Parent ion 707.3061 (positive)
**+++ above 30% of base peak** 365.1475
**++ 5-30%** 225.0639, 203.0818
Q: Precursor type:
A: [2M+Na]+
Q: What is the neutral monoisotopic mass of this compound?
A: 342.1580
Q: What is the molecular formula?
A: C19H22N2O4
Q: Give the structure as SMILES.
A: O=C(OCCCn1c(=O)[nH]c2ccccc2c1=O)C1C2CCCCC21
Q: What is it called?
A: 3-(2,4-dioxo-1,2,3,4-tetrahydroquinazolin-3-yl)propyl bicyclo[4.1.0]heptane-7-carboxylate
Q: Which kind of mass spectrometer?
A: Bruker timsTOF Pro 2
Q: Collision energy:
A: 60 eV
Q: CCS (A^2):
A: 264.0
